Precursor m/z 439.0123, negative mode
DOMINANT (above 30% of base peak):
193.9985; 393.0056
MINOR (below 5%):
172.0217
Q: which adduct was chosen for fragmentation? [M+HCOO]-. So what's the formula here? C15H8ClF5N2O3. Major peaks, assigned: 393.0056 C15H7ClF5N2O3-, 193.9985 C7H4ClF3N-. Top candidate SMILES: C(F)(F)(F)c1cc(NC(=O)Nc2ccc3c(c2)OC(F)(F)O3)ccc1Cl. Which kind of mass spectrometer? Orbitrap ID-X. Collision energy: NCE 20.
